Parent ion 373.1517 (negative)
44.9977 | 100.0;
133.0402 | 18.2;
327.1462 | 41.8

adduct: [M+HCOO]-
candidate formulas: C17H20N4O3 (-0.1 ppm), C14H24ClF3N2O (+1.7 ppm), C9H24N6O5S (+1.9 ppm); 22 CHNOPSFCl formulas within 5 ppm
formula: C17H20N4O3
fragments: 327.1462 C17H19N4O3-, 133.0402 C7H5N2O-
groups: amide, furan, pyrazole
smiles: Cc1noc(C)c1CCC(=O)NCCn1cc(-c2ccco2)cn1
instrument: Orbitrap ID-X
collision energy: NCE 20%
